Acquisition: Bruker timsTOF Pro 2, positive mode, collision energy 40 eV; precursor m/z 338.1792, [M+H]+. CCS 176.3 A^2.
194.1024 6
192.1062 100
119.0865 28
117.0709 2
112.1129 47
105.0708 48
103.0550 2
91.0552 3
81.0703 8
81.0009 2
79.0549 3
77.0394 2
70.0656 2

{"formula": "C18H27NO3S", "fragments": "192.1062 C8H18NO2S+, 112.1129 C7H14N+, 105.0708 C8H9+", "smiles": "Cc1ccc(CCC(=O)N(C)C2CCCCC2S(C)(=O)=O)cc1", "name": "N-(2-methanesulfonylcyclohexyl)-N-methyl-3-(4-methylphenyl)propanamide"}
